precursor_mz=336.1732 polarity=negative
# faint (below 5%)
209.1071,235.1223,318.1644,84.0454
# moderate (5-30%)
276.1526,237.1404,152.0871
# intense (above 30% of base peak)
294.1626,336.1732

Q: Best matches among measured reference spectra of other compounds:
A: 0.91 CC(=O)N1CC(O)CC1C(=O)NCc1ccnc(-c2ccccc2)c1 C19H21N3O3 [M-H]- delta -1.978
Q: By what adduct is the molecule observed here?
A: [M-H]-
Q: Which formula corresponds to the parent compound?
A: C17H24FN3O3
Q: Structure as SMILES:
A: CC(=O)N1CC(O)CC1C(=O)NCc1ccc(F)c(CN(C)C)c1
Q: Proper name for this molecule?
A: (2R,4R)-1-acetyl-N-({3-[(dimethylamino)methyl]-4-fluorophenyl}methyl)-4-hydroxypyrrolidine-2-carboxamide
Q: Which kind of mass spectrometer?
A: Bruker timsTOF Pro 2
Q: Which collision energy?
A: stepped 20/40/60 eV
Q: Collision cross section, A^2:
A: 181.9
